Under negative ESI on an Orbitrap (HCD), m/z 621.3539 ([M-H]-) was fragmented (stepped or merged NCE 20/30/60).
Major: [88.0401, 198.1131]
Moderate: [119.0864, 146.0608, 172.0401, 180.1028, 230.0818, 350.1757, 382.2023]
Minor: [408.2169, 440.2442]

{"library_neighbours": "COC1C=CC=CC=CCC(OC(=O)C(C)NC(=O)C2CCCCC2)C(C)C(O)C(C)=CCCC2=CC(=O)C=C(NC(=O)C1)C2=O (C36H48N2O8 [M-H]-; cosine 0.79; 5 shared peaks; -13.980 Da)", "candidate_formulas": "C36H50N2O7 (-1.0 ppm), C48H46 (+2.0 ppm), C27H57F2N2O7PS (+3.1 ppm), C35H55ClO7 (-3.9 ppm), C31H56ClFN2O5S (+4.7 ppm); 175 CHNOPSFCl formulas within 5 ppm", "formula": "C36H50N2O7", "precursor_ion": "C36H49N2O7-", "fragments": "408.2169 C25H30NO4-, 198.1131 C10H16NO3-, 180.1028 C10H14NO2-, 146.0608 C9H8NO-, 88.0401 C3H6NO2-", "rdbe": "13", "class": "Macrolactams", "np_class": "Polyketides / Macrolides / Ansa macrolides", "smiles": "COC1C=CC=CC=CCC(OC(=O)C(C)NC(=O)C2CCCCC2)C(C)C(O)C(C)=CCCc2cc(O)cc(c2)NC(=O)C1", "name": "Trienomycin A"}
